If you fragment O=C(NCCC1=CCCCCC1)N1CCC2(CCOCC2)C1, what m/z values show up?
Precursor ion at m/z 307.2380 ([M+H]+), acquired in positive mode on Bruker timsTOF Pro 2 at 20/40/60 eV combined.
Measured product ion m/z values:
strong (>30%): 168.102 [C9H14NO2+] 307.239 [C18H31N2O2+]
medium (5-30%): 138.092 [C8H12NO+] 197.129 [C10H17N2O2+] 81.071 [C6H9+] 79.055 [C6H7+] 150.092 [C9H12NO+]
weak (<5%): 107.086 [C8H11+] 91.055 [C7H7+] 95.086 [C7H11+] 105.070 [C8H9+] 77.039 [C6H5+] 124.076 [C7H10NO+] 96.082 [C6H10N+] 110.097 [C7H12N+] 185.130 [C9H17N2O2+]
